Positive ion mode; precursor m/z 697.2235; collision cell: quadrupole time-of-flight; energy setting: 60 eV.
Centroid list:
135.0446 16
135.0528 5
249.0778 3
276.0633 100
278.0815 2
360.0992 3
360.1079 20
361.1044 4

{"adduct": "[2M+Na]+", "neutral_mass": "337.1175", "precursor_ion": "C34H30N10NaO6+", "fragments": "360.1079 C17H15N5NaO3+, 276.0633 C15H11NNaO3+, 135.0446 C8H7O2+", "diagnostic_ions": "135.0446 = methylenedioxybenzyl or methoxybenzoyl", "formula": "C17H15N5O3", "rdbe": "13", "groups": "amide, benzene ring", "smiles": "O=C(Cn1cnnn1)N(Cc1ccc2c(c1)OCO2)c1ccccc1", "name": "N-[(1,3-dioxaindan-5-yl)methyl]-N-phenyl-2-(1H-1,2,3,4-tetrazol-1-yl)acetamide"}
